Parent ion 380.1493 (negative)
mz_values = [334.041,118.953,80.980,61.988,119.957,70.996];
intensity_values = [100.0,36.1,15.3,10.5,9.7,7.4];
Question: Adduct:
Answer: [M+Cl]-
Question: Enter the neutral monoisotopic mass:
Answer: 345.1801
Question: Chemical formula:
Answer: C17H23N5O3
Question: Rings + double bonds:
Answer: 9
Question: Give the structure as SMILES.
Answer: CCCOc1nccnc1N1CCC(NC(=O)NCc2ccco2)C1
Question: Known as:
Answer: 1-[(FURAN-2-YL)METHYL]-3-[1-(3-PROPOXYPYRAZIN-2-YL)PYRROLIDIN-3-YL]UREA
Question: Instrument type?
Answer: Orbitrap ID-X
Question: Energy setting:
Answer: stepped or merged NCE 15/20/60
